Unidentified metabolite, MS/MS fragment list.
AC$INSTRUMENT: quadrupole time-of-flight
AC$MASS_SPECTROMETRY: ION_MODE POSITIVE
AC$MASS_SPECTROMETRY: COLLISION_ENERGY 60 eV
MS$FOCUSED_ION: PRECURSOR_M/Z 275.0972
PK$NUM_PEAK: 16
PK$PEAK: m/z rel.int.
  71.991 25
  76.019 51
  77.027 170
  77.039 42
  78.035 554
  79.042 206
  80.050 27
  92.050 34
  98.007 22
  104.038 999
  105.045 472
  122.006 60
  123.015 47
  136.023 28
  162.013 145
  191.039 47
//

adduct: [M+H]+
formula: C13H14N4OS
smiles: c1ccc(-c2nnc(N3CC4(CCOC4)C3)s2)nc1
